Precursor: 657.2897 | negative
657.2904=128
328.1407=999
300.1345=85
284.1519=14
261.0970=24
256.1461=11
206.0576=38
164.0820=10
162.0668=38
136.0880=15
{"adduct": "[2M-H]-", "formula": "C16H19N5O3", "precursor_ion": "C32H37N10O6-", "fragments": "328.1407 C16H18N5O3-, 300.1345 C16H18N3O3-, 206.0576 C9H8N3O3-, 162.0668 C8H8N3O-", "smiles": "C#CCCC1(CCC(=O)NC2CCCn3nc(C(=O)O)cc32)N=N1", "instrument": "Bruker timsTOF Pro 2", "collision_energy": "20 eV", "ccs": "260.4"}
